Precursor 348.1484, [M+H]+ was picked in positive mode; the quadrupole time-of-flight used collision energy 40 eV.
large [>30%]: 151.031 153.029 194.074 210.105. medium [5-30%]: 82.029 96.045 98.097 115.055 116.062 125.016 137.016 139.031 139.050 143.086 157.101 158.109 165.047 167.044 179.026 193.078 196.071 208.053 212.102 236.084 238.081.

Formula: C18H22ClN3O2. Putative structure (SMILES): Cc1cc(CNC(=O)N2CCC(C)(c3ccc(Cl)cc3)CC2)on1. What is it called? 4-(4-chlorophenyl)-4-methyl-N-[(3-methyl-1,2-oxazol-5-yl)methyl]piperidine-1-carboxamide.
